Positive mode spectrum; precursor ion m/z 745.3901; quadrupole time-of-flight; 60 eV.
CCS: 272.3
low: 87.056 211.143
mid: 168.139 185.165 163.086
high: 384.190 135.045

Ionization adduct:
[2M+Na]+
Assigned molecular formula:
C19H27N3O4
Which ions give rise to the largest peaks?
384.190 C19H27N3NaO4+, 168.139 C10H18NO+, 135.045 C8H7O2+
Key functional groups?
amide; urea; benzene ring
Structure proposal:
O=C(CC1CCCCC1)NCCNC(=O)NCc1ccc2c(c1)OCO2
